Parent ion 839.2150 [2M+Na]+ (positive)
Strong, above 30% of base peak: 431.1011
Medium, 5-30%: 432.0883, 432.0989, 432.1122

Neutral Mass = 408.1121
Formula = C22H17FN2O5
Instrument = Bruker timsTOF Pro 2
Collision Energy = 20 eV
Ccs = 278.5
